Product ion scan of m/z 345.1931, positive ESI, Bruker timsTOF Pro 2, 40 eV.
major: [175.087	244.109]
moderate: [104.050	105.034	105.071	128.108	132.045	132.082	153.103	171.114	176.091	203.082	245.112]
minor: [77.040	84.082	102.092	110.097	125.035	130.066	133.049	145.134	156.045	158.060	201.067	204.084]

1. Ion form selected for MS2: [M+H]+
2. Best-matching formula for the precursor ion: C18H25N4O3+
3. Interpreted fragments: 244.109 C13H14N3O2+; 203.082 C11H11N2O2+; 175.087 C10H11N2O+; 171.114 C8H15N2O2+; 153.103 C8H13N2O+; 132.082 C9H10N+; 128.108 C7H14NO+; 125.035 C5H5N2O2+
4. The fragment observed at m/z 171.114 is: C8H15N2O2+
5. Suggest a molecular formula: C18H24N4O3
6. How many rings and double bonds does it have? 9
7. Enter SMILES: Cc1noc(-c2ccccc2)c1NC(=O)NCCN1CCC(O)CC1
8. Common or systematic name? 1-[2-(4-hydroxypiperidin-1-yl)ethyl]-3-(3-methyl-5-phenyl-1,2-oxazol-4-yl)urea
